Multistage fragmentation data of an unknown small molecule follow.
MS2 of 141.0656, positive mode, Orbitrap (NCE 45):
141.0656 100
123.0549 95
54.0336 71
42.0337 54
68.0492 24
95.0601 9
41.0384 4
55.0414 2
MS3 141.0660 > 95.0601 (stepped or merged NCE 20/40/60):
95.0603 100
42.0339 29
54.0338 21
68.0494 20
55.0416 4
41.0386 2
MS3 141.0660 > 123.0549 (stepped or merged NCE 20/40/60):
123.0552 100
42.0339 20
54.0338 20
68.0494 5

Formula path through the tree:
C6H9N2O2+ -(CH2O2)-> C5H7N2+
C6H9N2O2+ -(H2O)-> C6H7N2O+
ADDUCT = [M+H]+
FORMULA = C6H8N2O2
NAME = 1,4-Dimethyl-1H-pyrazole-3-carboxylic acid
SMILES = Cc1cn(C)nc1C(=O)O
